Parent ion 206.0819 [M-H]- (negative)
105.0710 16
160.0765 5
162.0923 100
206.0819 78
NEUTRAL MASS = 207.0895
FORMULA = C11H13NO3
FRAGMENTS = 162.0923 C10H12NO-; 160.0765 C10H10NO-; 105.0710 C8H9-
GROUPS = carboxylic acid; amide; benzene ring
SMILES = c1c(C)cc(C(=O)NCC(=O)O)cc1C
NAME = 3,5-dimethylbenzoic acid glycine
INSTRUMENT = Orbitrap ID-X
COLLISION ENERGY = NCE 20
